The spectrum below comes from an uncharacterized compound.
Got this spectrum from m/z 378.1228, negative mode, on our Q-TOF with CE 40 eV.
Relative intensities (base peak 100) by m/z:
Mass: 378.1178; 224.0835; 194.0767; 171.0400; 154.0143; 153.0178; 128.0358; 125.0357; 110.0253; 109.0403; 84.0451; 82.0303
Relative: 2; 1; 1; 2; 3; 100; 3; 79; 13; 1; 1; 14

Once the [M-H]- adduct is accounted for, M = 378.1228 + 1.0073 = 379.1301 Da.
The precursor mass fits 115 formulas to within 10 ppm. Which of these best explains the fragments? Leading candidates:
C18H22ClN3O4 +0.5 ppm, 100%
C17H22N3O5P +1.0 ppm, 100%
C16H18FN5O5 +2.3 ppm, 100%
Fragment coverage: C18H22ClN3O4 equals C17H22N3O5P. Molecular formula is C18H22ClN3O4 (+0.5 ppm, RDBE 9).
Taking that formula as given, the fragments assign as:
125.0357 C5H5N2O2-, loss of C13H16ClNO2
110.0253 C5H4NO2-, loss of C13H17ClN2O2
82.0303 C4H4NO-, loss of C14H17ClN2O3
Substructures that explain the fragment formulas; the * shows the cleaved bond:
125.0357 *CN1CCC(=O)NC1=O
The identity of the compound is CC1(C)COC(c2cccc(Cl)c2)CN1C(=O)CN1CCC(=O)NC1=O, formula C18H22ClN3O4.
